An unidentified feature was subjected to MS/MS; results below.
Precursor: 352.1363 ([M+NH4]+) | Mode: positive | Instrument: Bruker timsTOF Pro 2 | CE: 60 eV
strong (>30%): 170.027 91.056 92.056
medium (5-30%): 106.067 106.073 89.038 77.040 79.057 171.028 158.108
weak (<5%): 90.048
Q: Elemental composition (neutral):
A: C13H22N2O4S2
Q: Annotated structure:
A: CC(C)(C)CCS(=O)(=O)NCc1cccc(S(N)(=O)=O)c1
